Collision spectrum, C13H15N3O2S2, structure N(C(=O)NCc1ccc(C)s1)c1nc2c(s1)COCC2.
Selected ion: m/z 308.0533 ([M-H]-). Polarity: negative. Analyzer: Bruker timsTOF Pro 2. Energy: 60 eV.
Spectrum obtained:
83.992   20.5% [C3H2NS-]; 125.018   100.0% [C5H5N2S-]; 150.995   7.5% [C6H3N2OS-]; 151.002   4.8%
CCS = 179.1
